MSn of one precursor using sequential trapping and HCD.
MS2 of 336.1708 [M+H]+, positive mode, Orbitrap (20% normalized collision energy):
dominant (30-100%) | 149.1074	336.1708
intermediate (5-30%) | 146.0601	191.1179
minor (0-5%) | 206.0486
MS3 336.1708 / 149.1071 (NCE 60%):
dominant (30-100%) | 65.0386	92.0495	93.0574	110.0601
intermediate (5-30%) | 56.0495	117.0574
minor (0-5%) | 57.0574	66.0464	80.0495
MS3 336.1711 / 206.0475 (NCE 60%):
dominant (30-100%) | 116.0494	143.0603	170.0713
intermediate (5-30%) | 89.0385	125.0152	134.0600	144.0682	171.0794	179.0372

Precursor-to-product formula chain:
C20H22N3O2+, minus C11H9NO2 gives C9H13N2+
Chemical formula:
C20H21N3O2
Propose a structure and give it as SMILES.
O=C1CC(CC(=O)N(Cc2ccccn2)C2CC2)c2ccccc2N1
